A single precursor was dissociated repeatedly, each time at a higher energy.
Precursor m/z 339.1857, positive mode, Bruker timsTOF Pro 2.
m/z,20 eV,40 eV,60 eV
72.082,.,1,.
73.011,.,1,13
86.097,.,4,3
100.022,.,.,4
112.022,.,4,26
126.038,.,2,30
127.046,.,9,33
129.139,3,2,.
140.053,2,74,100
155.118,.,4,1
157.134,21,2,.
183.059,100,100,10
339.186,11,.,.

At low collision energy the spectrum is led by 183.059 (C8H11N2OS+); at high energy, 140.053 (C7H10NS+) takes over.
Precursor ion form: [M+H]+
Annotated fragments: 183.059 C8H11N2OS+, 157.134 C8H17N2O+, 140.053 C7H10NS+, 127.046 C6H9NS+, 126.038 C6H8NS+, 112.022 C5H6NS+
Suggest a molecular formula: C16H26N4O2S
Output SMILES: N1(CCC)CCCN(C(=O)NCC(C)c2ncc(C)s2)CC1=O
